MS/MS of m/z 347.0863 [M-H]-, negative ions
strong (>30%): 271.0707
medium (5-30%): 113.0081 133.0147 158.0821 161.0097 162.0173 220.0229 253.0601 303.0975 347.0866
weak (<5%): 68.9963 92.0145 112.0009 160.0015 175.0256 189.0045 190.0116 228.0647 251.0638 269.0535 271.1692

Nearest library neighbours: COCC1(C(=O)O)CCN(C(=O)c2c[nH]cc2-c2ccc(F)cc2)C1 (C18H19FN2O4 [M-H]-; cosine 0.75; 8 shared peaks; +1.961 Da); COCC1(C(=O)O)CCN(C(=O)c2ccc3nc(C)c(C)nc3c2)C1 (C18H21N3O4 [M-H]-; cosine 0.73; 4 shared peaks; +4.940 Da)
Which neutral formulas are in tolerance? C14H15F3N2O5 (+0.8 ppm), C10H20ClF2N4O3P (+1.8 ppm), C11H16N4O9 (+5.3 ppm), C11H19F3N2O5S (-8.9 ppm), C9H22ClFN6OS2 (-9.6 ppm); 111 CHNOPSFCl formulas within 10 ppm
So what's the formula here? C14H15F3N2O5
Interpreted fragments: 303.0975 C13H14F3N2O3-; 271.0707 C12H10F3N2O2-; 253.0601 C12H8F3N2O-; 162.0173 C6H3F3NO-; 161.0097 C6H2F3NO-
Annotated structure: COCC1(C(=O)O)CCCN1C(=O)c1ccc(C(F)(F)F)[nH]c1=O
MS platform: Bruker timsTOF Pro 2
CE: stepped 20/40/60 eV
Collision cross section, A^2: 170.3
